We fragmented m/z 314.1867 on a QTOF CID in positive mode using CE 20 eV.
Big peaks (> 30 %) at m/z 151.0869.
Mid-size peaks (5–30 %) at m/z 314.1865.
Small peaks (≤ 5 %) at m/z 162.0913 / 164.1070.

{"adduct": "[M+H]+", "neutral_mass": "313.1790", "formula": "C18H23N3O2", "precursor_ion": "C18H24N3O2+", "rdbe": "9", "smiles": "Cc1ccc2c(c1)OC(C)CN2C(=O)c1cc(CC(C)C)n[nH]1", "name": "2,7-dimethyl-4-[3-(2-methylpropyl)-1H-pyrazole-5-carbonyl]-3,4-dihydro-2H-1,4-benzoxazine"}
